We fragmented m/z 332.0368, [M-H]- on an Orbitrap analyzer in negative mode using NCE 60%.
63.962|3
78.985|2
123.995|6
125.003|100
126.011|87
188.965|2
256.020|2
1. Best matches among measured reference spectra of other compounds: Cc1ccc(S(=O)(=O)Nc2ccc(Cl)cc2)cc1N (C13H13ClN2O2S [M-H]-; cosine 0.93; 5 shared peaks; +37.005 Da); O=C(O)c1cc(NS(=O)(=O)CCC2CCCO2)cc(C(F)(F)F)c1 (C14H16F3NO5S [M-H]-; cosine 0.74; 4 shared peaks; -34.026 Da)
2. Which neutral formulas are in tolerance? C13H16ClNO5S (+0.9 ppm), C16H9F2NO5 (-2.4 ppm), C8H11ClF3N5O4 (-3.3 ppm), C8H17Cl2N5O3S (+3.5 ppm); 43 CHNOPSFCl formulas within 5 ppm
3. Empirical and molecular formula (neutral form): C13H16ClNO5S
4. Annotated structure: COC(CS(=O)(=O)Nc1ccc(Cl)cc1C(=O)O)C1CC1
